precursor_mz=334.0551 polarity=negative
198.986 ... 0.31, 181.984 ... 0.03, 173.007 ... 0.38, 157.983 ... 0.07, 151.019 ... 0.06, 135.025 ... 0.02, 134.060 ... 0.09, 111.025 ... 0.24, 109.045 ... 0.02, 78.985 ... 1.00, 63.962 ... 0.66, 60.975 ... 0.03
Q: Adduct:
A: [M-H]-
Q: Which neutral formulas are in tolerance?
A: C16H14FNO4S (-1.1 ppm), C10H22ClNO5S2 (-1.2 ppm), C10H17Cl2F2N3O3 (+2.6 ppm); 44 CHNOPSFCl formulas within 5 ppm
Q: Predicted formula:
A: C16H14FNO4S
Q: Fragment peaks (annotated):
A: 134.060 C8H8NO-; 78.985 CH3O2S-; 63.962 O2S-; 60.975 CHOS-
Q: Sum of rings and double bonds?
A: 10
Q: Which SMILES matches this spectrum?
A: CC(=O)c1cccc(NC(=O)CS(=O)(=O)c2ccc(F)cc2)c1
Q: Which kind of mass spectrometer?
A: Orbitrap ID-X
Q: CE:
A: NCE 60%
